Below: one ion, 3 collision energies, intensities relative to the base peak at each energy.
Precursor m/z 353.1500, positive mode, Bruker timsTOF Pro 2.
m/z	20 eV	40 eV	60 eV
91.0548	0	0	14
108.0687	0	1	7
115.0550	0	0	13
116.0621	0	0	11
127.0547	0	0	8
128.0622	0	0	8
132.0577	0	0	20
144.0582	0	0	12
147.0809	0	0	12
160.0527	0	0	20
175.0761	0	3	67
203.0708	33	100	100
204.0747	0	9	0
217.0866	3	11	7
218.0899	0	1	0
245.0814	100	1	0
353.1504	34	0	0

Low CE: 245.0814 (C14H13O4+) most intense. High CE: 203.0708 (C12H11O3+) most intense.
Precursor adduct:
[M+H]+
Fragment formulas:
245.0814 C14H13O4+; 217.0866 C13H13O3+; 203.0708 C12H11O3+; 175.0761 C11H11O2+; 160.0527 C10H8O2+; 147.0809 C10H11O+; 144.0582 C10H8O+; 132.0577 C9H8O+
What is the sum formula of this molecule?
C20H20N2O4
Best-matching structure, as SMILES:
COc1ccc2c(C)c(CCC(=O)NCc3ccncc3)c(=O)oc2c1
